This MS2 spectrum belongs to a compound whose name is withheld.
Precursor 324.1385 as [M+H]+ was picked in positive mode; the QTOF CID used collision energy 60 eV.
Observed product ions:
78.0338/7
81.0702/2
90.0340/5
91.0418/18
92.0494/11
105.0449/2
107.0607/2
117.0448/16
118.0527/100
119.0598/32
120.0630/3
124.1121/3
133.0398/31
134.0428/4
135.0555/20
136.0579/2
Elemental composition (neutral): C15H21N3O3S. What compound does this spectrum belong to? 6,6-dimethyl-1-{1H-pyrrolo[2,3-b]pyridine-3-sulfonyl}azepan-4-ol. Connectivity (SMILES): CC1(C)CC(O)CCN(S(=O)(=O)c2c[nH]c3ncccc23)C1.
